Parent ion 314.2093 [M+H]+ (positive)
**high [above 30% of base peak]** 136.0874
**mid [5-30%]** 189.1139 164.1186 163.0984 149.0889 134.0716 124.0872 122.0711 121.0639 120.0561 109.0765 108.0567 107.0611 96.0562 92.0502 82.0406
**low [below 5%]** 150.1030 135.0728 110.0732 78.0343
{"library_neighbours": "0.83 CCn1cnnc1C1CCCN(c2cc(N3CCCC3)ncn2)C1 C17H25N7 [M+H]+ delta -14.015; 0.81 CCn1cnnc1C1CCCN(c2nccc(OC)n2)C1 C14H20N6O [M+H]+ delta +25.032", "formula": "C16H23N7", "fragments": "136.0874 C7H10N3+; 121.0639 C6H7N3+; 120.0561 C6H6N3+", "groups": "piperidine; pyrimidine", "smiles": "CCn1cnnc1C1CCCN(c2cc(NC3CC3)ncn2)C1", "instrument": "Bruker timsTOF Pro 2", "collision_energy": "60 eV", "ccs": "176.0"}
